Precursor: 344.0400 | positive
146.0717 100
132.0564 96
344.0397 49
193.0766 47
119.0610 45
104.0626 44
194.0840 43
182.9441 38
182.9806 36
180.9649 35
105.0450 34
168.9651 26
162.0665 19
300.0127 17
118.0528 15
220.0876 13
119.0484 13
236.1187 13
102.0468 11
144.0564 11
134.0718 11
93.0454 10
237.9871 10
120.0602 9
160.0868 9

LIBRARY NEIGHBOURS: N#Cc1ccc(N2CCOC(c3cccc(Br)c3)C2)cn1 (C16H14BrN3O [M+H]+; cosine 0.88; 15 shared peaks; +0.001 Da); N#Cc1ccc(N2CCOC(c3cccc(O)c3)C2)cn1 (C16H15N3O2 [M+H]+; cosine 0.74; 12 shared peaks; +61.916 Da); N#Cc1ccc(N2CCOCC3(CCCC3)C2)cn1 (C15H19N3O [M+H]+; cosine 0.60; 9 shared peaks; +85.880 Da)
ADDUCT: [M+H]+
NEUTRAL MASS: 343.0320
FORMULA: C16H14BrN3O
GROUPS: nitrile, benzene ring, pyridine, morpholine, aryl bromide
SMILES: N#Cc1ccc(N2CCOC(c3ccccc3Br)C2)cn1
INSTRUMENT: Bruker timsTOF Pro 2
COLLISION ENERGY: 40 eV
CCS: 175.7
